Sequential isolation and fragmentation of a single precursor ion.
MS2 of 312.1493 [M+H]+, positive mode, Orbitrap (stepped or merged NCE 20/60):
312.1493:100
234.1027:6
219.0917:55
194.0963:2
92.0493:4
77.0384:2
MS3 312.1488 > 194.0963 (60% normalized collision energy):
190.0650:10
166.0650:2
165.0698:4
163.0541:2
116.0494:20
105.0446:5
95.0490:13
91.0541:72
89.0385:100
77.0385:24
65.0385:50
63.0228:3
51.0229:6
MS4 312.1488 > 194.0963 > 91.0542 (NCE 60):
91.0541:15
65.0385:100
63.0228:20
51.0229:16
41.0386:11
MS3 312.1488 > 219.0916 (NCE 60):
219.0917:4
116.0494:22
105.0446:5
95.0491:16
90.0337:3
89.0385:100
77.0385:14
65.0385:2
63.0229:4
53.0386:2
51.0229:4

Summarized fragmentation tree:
C21H18N3+ -(C6H7N)-> C15H11N2+
Q: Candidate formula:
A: C21H17N3
Q: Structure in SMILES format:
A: Cc1ccc2nc(-c3ccccc3)nc(-c3ccc(N)cc3)c2c1
